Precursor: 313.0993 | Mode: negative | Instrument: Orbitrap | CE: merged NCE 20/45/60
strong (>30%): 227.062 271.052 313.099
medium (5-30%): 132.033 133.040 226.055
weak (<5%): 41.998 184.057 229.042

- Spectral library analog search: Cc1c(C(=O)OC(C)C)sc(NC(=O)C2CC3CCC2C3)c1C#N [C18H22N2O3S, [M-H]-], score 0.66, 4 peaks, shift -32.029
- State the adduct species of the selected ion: [M-H]-
- Which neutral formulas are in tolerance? C17H15FN2O3 (-0.3 ppm), C8H17F2N6O3P (-0.7 ppm), C12H15F5N2O2 (+3.8 ppm); 27 CHNOPSFCl formulas within 5 ppm
- Formula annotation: C17H15FN2O3
- Count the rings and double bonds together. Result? 11
- What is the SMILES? CC(C)OC(=O)c1ccc2c(c1)[nH]c(=O)n2-c1ccc(F)cc1
